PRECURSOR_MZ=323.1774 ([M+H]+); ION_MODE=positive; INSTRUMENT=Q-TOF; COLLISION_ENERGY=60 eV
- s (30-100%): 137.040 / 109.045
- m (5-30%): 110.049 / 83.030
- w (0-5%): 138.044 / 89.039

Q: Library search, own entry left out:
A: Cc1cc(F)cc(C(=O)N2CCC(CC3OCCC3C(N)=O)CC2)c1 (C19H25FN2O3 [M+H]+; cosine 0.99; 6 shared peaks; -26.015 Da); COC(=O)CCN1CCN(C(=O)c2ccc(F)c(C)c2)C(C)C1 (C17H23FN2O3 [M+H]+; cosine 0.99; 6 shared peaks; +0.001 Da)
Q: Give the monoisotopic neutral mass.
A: 322.1693
Q: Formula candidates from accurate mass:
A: C19H27ClO2 (+0.5 ppm), C10H23FN8OS (+0.5 ppm), C18H27O3P (+1.1 ppm), C17H23FN2O3 (+2.6 ppm), C14H28Cl2N4 (+3.2 ppm); 30 CHNOPSFCl formulas within 10 ppm
Q: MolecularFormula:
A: C17H23FN2O3
Q: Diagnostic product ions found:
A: 109.045 = fluorobenzyl
Q: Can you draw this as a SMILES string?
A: COCCC(=O)N1CCC(NC(=O)c2ccc(F)cc2C)CC1
